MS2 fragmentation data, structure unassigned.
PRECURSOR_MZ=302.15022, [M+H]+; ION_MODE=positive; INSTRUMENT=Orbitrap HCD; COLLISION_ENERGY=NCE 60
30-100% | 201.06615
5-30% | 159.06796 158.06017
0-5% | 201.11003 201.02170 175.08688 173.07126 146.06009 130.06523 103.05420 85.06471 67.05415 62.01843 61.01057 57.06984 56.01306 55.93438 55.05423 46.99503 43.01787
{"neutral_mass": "301.1426", "precursor_ion": "C16H20N3O3+", "fragments": "201.06615 C11H9N2O2+, 175.08688 C10H11N2O+, 159.06796 C10H9NO+, 158.06017 C10H8NO+, 146.06009 C9H8NO+, 130.06523 C9H8N+, 67.05415 C5H7+, 56.01306 C2H2NO+", "diagnostic_ions": "57.06984 = butyl cation", "formula": "C16H19N3O3", "rdbe": "9", "groups": "urea, pyridine, furan", "smiles": "O=C(NCc1cncc(-c2ccoc2)c1)NC1CCOCC1"}
